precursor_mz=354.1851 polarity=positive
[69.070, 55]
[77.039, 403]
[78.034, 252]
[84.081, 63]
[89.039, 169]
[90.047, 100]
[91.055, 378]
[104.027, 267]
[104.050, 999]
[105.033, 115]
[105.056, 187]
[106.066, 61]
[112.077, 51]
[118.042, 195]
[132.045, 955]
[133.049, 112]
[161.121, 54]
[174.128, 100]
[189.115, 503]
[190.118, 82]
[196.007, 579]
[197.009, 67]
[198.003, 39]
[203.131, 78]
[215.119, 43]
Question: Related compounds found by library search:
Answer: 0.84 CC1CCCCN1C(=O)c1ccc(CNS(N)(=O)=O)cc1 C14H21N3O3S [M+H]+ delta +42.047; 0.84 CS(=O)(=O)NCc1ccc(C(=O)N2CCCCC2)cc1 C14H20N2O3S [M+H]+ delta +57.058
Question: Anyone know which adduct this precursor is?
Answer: [M+H]+
Question: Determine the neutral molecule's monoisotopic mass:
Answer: 353.1773
Question: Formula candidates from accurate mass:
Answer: C15H21F2N7O (+0.7 ppm), C17H27N3O3S (+1.4 ppm), C12H22F3N7O2 (-2.5 ppm), C14H29Cl2N5O (+8.2 ppm); 42 CHNOPSFCl formulas within 10 ppm
Question: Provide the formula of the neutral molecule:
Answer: C17H27N3O3S
Question: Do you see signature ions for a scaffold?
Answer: 91.055 = benzyl/tropylium; 84.081 = tetrahydropyridinium (piperidine type); 77.039 = phenyl
Question: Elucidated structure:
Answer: c1(C(=O)N2CCCCC2)ccc(CNS(=O)(=O)N(CC)CC)cc1
Question: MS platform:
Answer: Bruker timsTOF Pro 2
Question: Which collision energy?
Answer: 60 eV
Question: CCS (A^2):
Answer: 189.8
